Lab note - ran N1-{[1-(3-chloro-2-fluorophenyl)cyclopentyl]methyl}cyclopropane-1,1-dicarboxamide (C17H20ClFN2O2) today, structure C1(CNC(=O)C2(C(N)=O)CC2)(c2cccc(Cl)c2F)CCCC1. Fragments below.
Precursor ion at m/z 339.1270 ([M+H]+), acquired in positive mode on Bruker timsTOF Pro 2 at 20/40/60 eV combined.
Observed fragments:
```
{322.1011, 999}
{143.0066, 756}
{339.1272, 427}
{209.0536, 403}
{114.0553, 147}
{169.0222, 128}
{211.0692, 117}
{97.0290, 70}
{112.0398, 65}
{181.0224, 63}
{134.0533, 62}
{304.0908, 49}
{254.0748, 45}
{146.0535, 32}
{133.0458, 29}
{107.0298, 29}
```
Collision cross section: 175.3
